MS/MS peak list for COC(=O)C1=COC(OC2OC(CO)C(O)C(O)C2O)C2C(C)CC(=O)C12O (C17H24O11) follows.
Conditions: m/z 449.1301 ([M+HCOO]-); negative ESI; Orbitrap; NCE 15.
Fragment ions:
{44.998, 20%} <CHO2->
{95.050, 3%} <C6H7O->
{127.040, 2%} <C6H7O3->
{139.040, 3%} <C7H7O3->
{179.056, 2%} <C6H11O6->
{241.071, 100%} <C11H13O6->
{403.123, 3%} <C17H23O11->
{449.128, 15%}
